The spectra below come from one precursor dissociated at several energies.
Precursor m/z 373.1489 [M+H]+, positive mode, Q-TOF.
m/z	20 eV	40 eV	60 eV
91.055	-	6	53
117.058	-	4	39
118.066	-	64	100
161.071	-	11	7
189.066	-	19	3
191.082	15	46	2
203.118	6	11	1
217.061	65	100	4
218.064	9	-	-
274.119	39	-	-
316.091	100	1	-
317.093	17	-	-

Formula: C16H19F3N4O3
Smiles: Cc1ccc(C(=O)NC2CC2)cc1NCC(=O)NC(=O)NCC(F)(F)F
